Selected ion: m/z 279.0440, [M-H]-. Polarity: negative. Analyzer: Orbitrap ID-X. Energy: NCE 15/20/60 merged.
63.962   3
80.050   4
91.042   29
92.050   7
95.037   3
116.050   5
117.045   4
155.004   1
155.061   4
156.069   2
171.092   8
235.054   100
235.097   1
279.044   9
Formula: C12H12N2O4S
Precursor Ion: C12H11N2O4S-
Smiles: Cn1cc(S(=O)(=O)Nc2ccccc2)cc1C(=O)O
